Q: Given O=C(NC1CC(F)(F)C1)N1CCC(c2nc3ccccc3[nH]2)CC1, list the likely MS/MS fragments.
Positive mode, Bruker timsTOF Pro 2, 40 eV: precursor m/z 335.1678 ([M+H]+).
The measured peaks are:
intense (30-100%): [185.1080 / 228.1139]
moderate (5-30%): [158.0845 / 202.1346]
faint (0-5%): [119.0609 / 157.0766 / 169.0770 / 170.0844 / 183.0923 / 200.1189]
